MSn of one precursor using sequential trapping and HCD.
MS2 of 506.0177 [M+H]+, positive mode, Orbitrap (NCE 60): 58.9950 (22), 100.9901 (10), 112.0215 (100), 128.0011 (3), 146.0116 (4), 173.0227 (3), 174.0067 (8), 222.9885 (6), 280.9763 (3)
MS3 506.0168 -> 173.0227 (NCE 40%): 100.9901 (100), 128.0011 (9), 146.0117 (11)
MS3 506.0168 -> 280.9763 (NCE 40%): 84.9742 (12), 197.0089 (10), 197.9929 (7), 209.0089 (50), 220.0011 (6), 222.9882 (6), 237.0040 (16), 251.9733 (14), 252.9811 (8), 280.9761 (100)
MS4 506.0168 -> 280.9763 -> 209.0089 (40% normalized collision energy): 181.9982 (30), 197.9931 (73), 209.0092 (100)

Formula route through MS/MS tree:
C17H13Cl2F3N7O2S+ -(C12H7ClF3N3OS)-> C5H6ClN4O+
{"formula": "C17H12Cl2F3N7O2S", "class": "Organoheterocyclic compounds > Diazines > Pyrimidines and pyrimidine derivatives", "smiles": "CC(NC(=O)c1ncnc(N)c1Cl)c1ncc(C(=O)Nc2cc(C(F)(F)F)c(Cl)cn2)s1"}
